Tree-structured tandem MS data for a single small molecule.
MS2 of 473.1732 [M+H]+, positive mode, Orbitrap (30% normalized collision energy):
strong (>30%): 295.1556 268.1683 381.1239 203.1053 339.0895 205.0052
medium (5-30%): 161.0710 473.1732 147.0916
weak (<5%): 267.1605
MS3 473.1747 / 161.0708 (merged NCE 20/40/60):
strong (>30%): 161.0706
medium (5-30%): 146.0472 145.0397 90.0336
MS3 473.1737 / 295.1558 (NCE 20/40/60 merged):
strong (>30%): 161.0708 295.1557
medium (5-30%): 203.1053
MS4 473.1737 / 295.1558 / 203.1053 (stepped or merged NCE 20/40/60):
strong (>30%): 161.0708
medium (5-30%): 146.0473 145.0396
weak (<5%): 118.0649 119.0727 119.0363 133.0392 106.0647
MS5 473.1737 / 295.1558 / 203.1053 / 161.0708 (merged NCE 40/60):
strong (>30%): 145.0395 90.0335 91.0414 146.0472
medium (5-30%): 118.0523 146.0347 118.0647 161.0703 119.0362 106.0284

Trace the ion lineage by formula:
C27H26ClN4O2+, minus C10H7ClO gives C17H19N4O+, minus C6H6N gives C11H13N3O+, minus C2H4N gives C9H9N2O+
Formula	C27H25ClN4O2
Smiles	O=C(c1ccc(-c2ccc(Cl)cc2)o1)N(Cc1ccccn1)c1ccc(N2CCNCC2)cc1
Name	MK2-IN-1
